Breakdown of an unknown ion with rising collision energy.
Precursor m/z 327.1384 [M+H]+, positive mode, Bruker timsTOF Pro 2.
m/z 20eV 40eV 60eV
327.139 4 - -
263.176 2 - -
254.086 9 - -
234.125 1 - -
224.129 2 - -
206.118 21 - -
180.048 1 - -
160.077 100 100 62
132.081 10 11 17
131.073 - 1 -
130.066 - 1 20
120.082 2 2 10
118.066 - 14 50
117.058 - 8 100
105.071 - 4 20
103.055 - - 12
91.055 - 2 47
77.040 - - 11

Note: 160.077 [C10H10NO+] is the top peak at low CE, replaced by 117.058 [C8H7N+] once the energy is high.
Fragments: 206.118 C12H16NO2+; 160.077 C10H10NO+; 132.081 C9H10N+; 130.066 C9H8N+; 118.066 C8H8N+; 117.058 C8H7N+; 105.071 C8H9+; 103.055 C8H7+
Formula: C15H22N2O4S
Smiles: CCOCC(=O)Nc1ccc(C)c(S(=O)(=O)NC2CC2)c1C
